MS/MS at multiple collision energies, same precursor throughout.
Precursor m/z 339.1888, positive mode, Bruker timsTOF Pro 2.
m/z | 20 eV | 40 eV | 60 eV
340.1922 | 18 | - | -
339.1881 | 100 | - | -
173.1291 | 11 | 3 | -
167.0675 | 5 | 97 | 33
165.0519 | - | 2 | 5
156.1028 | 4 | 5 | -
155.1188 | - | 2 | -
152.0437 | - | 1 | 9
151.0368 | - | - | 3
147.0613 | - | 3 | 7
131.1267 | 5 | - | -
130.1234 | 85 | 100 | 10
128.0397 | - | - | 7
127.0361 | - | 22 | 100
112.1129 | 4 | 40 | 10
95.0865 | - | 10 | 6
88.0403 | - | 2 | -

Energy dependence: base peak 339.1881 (C18H25F2N2O2+) at low CE -> 127.0361 (C7H5F2+) at high CE.
- PRECURSOR_TYPE: [M+H]+
- What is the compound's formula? C18H24F2N2O2
- Suggested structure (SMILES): CC1CC(CO)CN(C(=O)NC2CCCc3c(F)cc(F)cc32)C1
